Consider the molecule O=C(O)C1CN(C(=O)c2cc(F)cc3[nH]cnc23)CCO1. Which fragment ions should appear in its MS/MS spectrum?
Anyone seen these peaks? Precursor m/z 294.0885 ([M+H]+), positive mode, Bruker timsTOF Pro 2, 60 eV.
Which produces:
large (30-100%) at m/z 108.0246, 135.0356.
medium (5-30%) at m/z 81.0129, 163.0300, 163.0415.
CCS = 161.3
